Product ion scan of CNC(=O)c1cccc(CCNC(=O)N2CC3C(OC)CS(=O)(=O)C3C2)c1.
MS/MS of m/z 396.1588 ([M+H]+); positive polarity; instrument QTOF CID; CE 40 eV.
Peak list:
DOMINANT (over 30%): 192.070 [C7H14NO3S+]
INTERMEDIATE (5 to 30%): 96.081 [C6H10N+],160.044 [C6H10NO2S+],162.092 [C10H12NO+],174.056 [C10H8NO2+],190.054 [C7H12NO3S+],205.098 [C11H13N2O2+]
CCS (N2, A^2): 181.0
